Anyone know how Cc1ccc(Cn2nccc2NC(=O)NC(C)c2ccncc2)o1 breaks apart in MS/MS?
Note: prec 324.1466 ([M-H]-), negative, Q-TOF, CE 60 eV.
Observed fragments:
# m/z, abundance, label
82.042, 1000, C3H4N3-
159.056, 106, C9H7N2O-
108.045, 88, 
91.030, 46, 
118.040, 45, C6H4N3-
92.025, 36, C4H2N3-
107.061, 35, C6H7N2-
110.062, 24, 
83.050, 23, C5H7O-
